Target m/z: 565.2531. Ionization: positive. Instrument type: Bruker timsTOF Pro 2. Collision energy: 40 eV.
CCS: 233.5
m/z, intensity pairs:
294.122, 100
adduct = [2M+Na]+
formula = C15H17N3O2
precursor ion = C30H34N6NaO4+
fragments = 294.122 C15H17N3NaO2+
name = 2-(6-oxo-1,6-dihydropyridazin-1-yl)-N-phenyl-N-(propan-2-yl)acetamide
smiles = CC(C)N(C(=O)Cn1ncccc1=O)c1ccccc1
